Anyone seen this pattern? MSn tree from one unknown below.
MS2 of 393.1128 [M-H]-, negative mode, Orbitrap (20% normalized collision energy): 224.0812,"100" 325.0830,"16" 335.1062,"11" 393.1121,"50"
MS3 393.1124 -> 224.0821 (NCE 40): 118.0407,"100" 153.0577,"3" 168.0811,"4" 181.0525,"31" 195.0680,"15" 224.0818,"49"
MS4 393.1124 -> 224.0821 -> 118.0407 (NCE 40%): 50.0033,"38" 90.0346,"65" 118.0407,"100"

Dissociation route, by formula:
C19H17N6O2S- -(C6H7N3OS)-> C13H10N3O- -(C7H6O)-> C6H4N3-
Question: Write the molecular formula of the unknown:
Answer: C19H18N6O2S
Question: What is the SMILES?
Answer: CCc1nnc(NC(=O)COc2ccc(C)cc2-n2nc3ccccc3n2)s1
Question: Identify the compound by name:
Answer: 2-[2-(2H-1,2,3-benzotriazol-2-yl)-4-methylphenoxy]-N-(5-ethyl-1,3,4-thiadiazol-2-yl)acetamide
